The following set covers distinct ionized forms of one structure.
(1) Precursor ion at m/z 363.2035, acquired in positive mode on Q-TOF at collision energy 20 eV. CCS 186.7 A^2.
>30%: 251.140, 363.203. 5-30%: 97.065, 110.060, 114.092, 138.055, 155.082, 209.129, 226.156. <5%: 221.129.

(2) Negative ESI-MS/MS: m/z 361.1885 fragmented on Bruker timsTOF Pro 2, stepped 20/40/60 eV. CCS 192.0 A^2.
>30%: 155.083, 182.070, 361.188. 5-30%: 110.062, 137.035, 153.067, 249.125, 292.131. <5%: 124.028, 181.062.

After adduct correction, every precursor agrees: 362.1962 from 363.2035 as [M+H]+, 362.1958 from 361.1885 as [M-H]-.
Formula: C18H26N4O4
Fragments: from the [M-H]- precursor, 249.125 C13H17N2O3-, 155.083 C7H11N2O2-, 153.067 C7H9N2O2-, 137.035 C6H5N2O2-, 110.062 C6H8NO-
Smiles: Cc1noc(C)c1CC(=O)NC(c1nc(C(C)C)no1)C1CCOCC1
